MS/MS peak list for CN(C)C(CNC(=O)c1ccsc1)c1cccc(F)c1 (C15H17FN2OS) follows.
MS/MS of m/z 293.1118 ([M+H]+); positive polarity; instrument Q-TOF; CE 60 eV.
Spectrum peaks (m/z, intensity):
dominant [30-100%] at m/z 110.9901.
intermediate [5-30%] at m/z 82.9950 112.9858.
Ion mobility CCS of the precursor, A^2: 166.6
